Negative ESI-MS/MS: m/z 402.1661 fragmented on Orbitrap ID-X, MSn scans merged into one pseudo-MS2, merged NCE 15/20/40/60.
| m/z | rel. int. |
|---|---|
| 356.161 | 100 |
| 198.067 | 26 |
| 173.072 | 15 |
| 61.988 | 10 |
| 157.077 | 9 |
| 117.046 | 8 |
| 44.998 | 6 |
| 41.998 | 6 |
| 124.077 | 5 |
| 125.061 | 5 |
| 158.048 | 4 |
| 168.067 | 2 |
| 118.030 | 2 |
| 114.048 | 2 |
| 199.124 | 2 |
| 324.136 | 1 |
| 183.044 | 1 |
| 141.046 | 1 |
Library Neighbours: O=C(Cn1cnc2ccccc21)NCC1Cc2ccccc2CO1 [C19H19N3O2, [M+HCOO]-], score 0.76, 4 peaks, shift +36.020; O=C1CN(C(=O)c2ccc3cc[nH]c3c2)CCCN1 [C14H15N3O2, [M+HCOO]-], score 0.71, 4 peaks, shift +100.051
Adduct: [M+HCOO]-
Formula: C19H23N3O4
Precursor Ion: C20H24N3O6-
Fragments: 356.161 C19H22N3O4-, 198.067 C11H8N3O-, 173.072 C10H9N2O-
Smiles: COc1ccccc1-c1nn(C)cc1C(=O)NC1CCC(C(=O)O)CC1
